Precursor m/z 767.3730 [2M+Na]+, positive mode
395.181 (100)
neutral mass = 372.1910
formula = C18H24N6O3
instrument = Bruker timsTOF Pro 2
collision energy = 40 eV
ccs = 260.5
